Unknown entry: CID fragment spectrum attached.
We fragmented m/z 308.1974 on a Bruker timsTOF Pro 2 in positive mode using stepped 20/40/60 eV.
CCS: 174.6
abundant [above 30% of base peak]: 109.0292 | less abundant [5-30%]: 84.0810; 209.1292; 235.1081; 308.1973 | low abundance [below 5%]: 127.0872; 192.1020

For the [M+H]+ case the neutral comes to 308.1974 - 1.0073 = 307.1901 Da.
Against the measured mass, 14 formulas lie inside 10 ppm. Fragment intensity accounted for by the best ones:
C9H25N9OS -0.5 ppm, 100%
C16H25N3O3 +1.7 ppm, 100%
C13H26FN3O4 -2.0 ppm, 87%
C11H26ClN7O +4.5 ppm, 100%
Tie-break: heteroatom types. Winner C16H25N3O3 (+1.7 ppm, RDBE 6); runner-up C9H25N9OS needs more element kinds.
So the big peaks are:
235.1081 C12H15N2O3+, loss of C4H11N
209.1292 C11H17N2O2+, loss of C5H9NO
109.0292 C6H5O2+, loss of C10H21N3O
84.0810 C5H10N+, loss of C11H16N2O3; tetrahydropyridinium (piperidine type)
Portions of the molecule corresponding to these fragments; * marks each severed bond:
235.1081 *C(=O)N1CCC(NC(=O)c2ccoc2C)CC1
209.1292 *N1CCC(NC(=O)c2ccoc2C)CC1
109.0292 *C(=O)c1ccoc1C
84.0810 *C1CCN(*)CC1
Conclusion: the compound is Cc1occc1C(=O)NC1CCN(C(=O)NCC(C)C)CC1, formula C16H25N3O3.
